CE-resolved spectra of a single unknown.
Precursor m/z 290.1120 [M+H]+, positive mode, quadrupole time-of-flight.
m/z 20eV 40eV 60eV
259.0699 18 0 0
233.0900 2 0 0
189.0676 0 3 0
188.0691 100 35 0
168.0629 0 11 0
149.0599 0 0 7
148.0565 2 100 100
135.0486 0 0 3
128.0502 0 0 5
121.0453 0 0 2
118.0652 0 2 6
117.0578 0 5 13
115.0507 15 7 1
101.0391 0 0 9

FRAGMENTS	259.0699 C11H10F3N2O2+; 188.0691 C9H9F3N+; 117.0578 C8H7N+; 115.0507 C4H7N2O2+
FORMULA	C12H14F3N3O2
SMILES	c1(NCC(=O)NC(=O)NC)ccccc1CC(F)(F)F
